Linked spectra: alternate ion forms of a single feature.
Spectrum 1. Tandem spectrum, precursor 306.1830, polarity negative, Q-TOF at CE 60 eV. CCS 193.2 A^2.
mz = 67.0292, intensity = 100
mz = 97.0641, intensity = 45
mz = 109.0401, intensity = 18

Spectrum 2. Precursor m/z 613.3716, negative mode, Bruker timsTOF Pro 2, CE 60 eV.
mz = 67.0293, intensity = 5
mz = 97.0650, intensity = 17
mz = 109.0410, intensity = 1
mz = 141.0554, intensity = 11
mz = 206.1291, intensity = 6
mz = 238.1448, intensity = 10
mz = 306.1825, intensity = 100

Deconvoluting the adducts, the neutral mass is 307.1903 from 306.1830 as [M-H]-, 307.1894 from 613.3716 as [2M-H]-.
FORMULA	C16H25N3O3
FRAGMENTS	from the [M-H]- precursor, 97.0641 C6H9O-; 67.0292 C3H3N2-
SMILES	CC1CCN(C(=O)CC(C)(C)CC(=O)O)CC1n1ccnc1
